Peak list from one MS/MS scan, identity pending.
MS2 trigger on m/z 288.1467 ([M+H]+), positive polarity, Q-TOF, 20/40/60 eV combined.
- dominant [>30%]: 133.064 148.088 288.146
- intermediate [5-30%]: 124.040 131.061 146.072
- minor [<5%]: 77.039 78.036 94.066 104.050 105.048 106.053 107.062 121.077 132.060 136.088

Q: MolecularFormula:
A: C14H17N5O2
Q: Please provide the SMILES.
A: c1nc(C(=O)N2CCCC2c2ccc(N)nn2)c(CC)o1
